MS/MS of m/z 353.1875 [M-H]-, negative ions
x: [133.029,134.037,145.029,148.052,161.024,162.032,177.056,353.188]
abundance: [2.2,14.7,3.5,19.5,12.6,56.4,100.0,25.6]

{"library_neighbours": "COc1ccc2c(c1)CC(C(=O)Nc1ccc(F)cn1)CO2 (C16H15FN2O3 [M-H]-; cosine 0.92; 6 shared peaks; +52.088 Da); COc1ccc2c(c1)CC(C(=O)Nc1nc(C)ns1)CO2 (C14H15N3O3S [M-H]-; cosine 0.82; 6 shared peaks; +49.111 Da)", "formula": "C21H26N2O3", "precursor_ion": "C21H25N2O3-", "fragments": "177.056 C10H9O3-; 148.052 C9H8O2-; 145.029 C9H5O2-; 134.037 C8H6O2-", "name": "N-{4-[2-(dimethylamino)ethyl]phenyl}-6-methoxy-3,4-dihydro-2H-1-benzopyran-3-carboxamide", "smiles": "COc1ccc2c(c1)CC(C(=O)Nc1ccc(CCN(C)C)cc1)CO2", "instrument": "Bruker timsTOF Pro 2", "collision_energy": "stepped 20/40/60 eV", "ccs": "203.7"}
